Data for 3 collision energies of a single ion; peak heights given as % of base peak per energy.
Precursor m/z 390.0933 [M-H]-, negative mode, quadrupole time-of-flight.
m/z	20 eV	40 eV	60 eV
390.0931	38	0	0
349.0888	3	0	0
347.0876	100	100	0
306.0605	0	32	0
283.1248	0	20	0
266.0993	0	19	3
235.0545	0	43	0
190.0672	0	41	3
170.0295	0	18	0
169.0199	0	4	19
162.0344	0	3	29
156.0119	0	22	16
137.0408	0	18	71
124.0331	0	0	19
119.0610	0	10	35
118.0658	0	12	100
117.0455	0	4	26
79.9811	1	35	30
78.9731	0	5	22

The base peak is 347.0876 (C17H16FN2O3S-) when the collision energy is low and 118.0658 (C8H8N-) when it is high.
{"fragments": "347.0876 C17H16FN2O3S-, 306.0605 C15H13FNO3S-, 283.1248 C17H16FN2O-, 266.0993 C17H13FNO-, 235.0545 C11H11N2O2S-, 190.0672 C11H9FNO-, 169.0199 C10H2FN2-, 156.0119 C6H6NO2S-", "formula": "C18H18FN3O4S", "smiles": "CC12CC(NC(=O)N1Cc1ccc(S(N)(=O)=O)cc1)c1cc(F)ccc1O2"}
